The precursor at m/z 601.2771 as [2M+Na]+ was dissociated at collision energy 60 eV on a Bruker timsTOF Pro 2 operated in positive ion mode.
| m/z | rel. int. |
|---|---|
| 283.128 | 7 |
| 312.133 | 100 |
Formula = C15H19N3O3
